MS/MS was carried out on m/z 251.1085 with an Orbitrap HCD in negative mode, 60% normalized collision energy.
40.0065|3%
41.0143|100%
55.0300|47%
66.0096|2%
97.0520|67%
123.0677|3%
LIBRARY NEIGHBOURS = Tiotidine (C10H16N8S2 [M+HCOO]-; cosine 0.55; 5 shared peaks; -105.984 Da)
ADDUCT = [M-H]-
NEUTRAL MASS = 252.1157
FORMULA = C10H16N6S
FRAGMENTS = 97.0520 C3H5N4-; 55.0300 C2H3N2-; 41.0143 CHN2-
CLASS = Azoles / Imidazoles
NAME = cimetidine
SMILES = CN=C(NC#N)NCCSCc1nc[nH]c1C
